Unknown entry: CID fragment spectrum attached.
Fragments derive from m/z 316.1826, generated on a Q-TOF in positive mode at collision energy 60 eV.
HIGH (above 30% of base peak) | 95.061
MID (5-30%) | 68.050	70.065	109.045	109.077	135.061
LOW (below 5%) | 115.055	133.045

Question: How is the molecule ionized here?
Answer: [M+H]+
Question: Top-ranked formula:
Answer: C18H22FN3O
Question: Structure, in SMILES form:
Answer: Cn1cc(CCC(=O)N2CCCC2Cc2cccc(F)c2)cn1
